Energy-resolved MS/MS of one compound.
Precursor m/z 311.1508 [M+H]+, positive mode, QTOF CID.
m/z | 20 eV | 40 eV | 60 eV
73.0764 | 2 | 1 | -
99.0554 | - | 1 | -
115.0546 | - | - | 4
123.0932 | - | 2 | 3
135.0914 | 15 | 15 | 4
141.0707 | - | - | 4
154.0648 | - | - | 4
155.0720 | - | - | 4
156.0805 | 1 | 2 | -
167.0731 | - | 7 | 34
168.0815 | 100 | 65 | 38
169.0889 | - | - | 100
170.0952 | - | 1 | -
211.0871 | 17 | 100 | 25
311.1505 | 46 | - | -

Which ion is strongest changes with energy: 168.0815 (C12H10N+) at the low end, 169.0889 (C12H11N+) at the high end.
FRAGMENTS: 211.0871 C13H11N2O+, 169.0889 C12H11N+, 168.0815 C12H10N+, 167.0731 C12H9N+, 135.0914 C8H11N2+
FORMULA: C17H18N4O2
SMILES: O=C1CN(C(=O)NCc2ccc(-c3cccnc3)cc2)CCN1
